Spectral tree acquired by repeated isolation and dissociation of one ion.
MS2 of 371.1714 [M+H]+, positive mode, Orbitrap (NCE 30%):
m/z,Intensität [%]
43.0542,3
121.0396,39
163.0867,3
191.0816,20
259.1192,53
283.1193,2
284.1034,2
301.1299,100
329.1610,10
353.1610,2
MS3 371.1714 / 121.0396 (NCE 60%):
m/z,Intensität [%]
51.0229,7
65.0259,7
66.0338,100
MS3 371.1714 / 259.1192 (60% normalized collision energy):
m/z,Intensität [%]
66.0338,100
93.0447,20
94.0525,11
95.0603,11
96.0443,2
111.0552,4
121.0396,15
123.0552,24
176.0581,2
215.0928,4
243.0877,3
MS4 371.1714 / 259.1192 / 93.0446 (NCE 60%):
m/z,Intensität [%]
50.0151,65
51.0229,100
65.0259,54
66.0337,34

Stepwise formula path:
C19H23N4O4+, minus C13H18N2O3 gives C6H5N2O+
C19H23N4O4+, minus C6H8O2 gives C13H15N4O2+, minus C8H10N2O2 gives C5H5N2+
1. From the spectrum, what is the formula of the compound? C19H22N4O4
2. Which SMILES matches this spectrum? COc1ccc(NC(C)=O)cc1NC(=O)c1ccnc(NC(=O)C(C)C)c1
